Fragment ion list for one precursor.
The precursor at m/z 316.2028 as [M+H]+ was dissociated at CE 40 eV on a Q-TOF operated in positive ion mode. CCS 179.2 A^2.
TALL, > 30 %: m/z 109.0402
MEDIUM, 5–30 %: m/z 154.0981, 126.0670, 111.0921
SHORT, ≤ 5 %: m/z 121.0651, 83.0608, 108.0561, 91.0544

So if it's [M+H]+, the molecule itself is 316.2028 - 1.0073 = 315.1955 Da.
formula_candidates=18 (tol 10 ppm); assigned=C18H25N3O2; error=+2.7 ppm; rdbe=8
Here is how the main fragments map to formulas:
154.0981 C7H12N3O+, loss of C11H14O
126.0670 C5H8N3O+, loss of C13H18O
121.0651 C8H9O+, loss of C10H17N3O
111.0921 C6H11N2+, loss of C12H15NO2
109.0402 C5H5N2O+, loss of C13H21NO
The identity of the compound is CCn1nc(C)cc1C(=O)NC(C)(C)Cc1ccccc1OC, formula C18H25N3O2.
